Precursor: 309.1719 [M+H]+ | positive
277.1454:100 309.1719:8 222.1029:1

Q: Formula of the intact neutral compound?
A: C18H20N4O
Q: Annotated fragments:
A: 277.1454 C17H17N4+
Q: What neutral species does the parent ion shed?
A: CH4O (methanol) to 277.1454
Q: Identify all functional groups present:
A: methoxy, benzene ring, pyridine, pyrimidine
Q: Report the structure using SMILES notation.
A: CCC(CNc1ncnc2cnccc12)(OC)c1ccccc1
Q: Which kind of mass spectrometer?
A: Orbitrap ID-X
Q: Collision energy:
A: NCE 15%
